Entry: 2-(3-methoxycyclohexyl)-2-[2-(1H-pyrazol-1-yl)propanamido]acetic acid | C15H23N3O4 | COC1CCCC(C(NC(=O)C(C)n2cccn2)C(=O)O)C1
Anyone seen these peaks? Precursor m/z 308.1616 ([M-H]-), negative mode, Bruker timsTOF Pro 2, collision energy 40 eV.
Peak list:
186.1137 100 C9H16NO3-
67.0299 43 C3H3N2-
154.0873 38 C8H12NO2-
137.0612 7 C8H9O2-
93.0456 5 C5H5N2-
232.1459 4 C13H18N3O-
138.0677 4 C6H8N3O-
163.1237 4
Collision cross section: 176.8
